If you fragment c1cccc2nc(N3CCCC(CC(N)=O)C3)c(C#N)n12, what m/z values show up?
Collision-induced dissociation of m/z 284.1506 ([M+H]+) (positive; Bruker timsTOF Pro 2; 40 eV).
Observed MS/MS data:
81.070 15
109.065 13
159.067 27
171.067 100
185.083 54
197.083 28
211.099 40
222.099 13
223.100 28
224.105 19
225.114 21
237.113 24
238.121 19
239.129 26
249.114 35
267.124 44
